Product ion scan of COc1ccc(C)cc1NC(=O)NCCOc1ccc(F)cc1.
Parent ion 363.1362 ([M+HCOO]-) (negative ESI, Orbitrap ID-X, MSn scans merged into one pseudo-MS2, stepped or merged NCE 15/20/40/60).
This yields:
317.130,5 [C17H18FN2O3-] | 136.076,5 [C8H10NO-] | 121.053,8 [C7H7NO-] | 111.025,100 [C6H4FO-] | 91.019,16 [C6H3O-] | 63.024,4 [C5H3-] | 61.988,5 | 49.008,3 | 44.998,71 | 41.003,13 [C2HO-]
